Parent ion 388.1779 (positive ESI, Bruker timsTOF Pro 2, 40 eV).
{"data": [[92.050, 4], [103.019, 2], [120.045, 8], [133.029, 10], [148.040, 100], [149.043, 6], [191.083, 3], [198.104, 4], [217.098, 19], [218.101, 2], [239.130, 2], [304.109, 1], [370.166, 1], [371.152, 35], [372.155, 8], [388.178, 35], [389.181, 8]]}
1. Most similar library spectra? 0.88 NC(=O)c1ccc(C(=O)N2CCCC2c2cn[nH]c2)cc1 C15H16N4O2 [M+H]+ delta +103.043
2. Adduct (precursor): [M+H]+
3. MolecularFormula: C22H21N5O2
4. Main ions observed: 371.152 C22H19N4O2+; 217.098 C12H13N2O2+; 148.040 C8H6NO2+; 133.029 C8H5O2+; 120.045 C7H6NO+
5. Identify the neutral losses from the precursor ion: H3N (ammonia) to 371.152
6. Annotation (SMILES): NC(=O)c1cccc(C(=O)N2CCN(c3ccnc(-c4ccccc4)n3)CC2)c1
